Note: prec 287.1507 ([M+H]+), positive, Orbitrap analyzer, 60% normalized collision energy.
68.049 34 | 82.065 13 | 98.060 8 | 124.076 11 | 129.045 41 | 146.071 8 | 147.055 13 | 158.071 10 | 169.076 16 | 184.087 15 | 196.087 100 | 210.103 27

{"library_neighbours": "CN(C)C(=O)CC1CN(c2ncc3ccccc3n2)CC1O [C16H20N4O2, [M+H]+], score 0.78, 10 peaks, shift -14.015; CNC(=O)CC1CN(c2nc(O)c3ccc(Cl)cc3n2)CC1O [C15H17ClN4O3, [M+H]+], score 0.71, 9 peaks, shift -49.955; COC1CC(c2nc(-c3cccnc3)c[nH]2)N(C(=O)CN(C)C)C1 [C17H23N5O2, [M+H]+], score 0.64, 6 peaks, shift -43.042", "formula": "C15H18N4O2", "smiles": "CNC(=O)CC1CN(c2ncc3ccccc3n2)CC1O"}
